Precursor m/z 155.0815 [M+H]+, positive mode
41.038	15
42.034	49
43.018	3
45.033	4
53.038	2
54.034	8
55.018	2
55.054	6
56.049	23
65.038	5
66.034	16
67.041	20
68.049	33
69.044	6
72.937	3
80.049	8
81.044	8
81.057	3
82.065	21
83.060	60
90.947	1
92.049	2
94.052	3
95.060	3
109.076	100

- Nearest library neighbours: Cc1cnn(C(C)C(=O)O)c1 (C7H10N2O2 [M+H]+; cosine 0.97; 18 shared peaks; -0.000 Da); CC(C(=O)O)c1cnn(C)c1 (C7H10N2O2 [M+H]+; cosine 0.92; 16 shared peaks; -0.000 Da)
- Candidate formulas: C7H10N2O2 (0.0 ppm)
- Molecular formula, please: C7H10N2O2
- Precursor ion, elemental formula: C7H11N2O2+
- What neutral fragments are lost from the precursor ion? CH2O2 (formic acid (or H2O + CO)) to 109.076
- Elucidated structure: Cc1ccnn1C(C)C(=O)O
- Instrument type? Orbitrap ID-X
- CE: NCE 60%
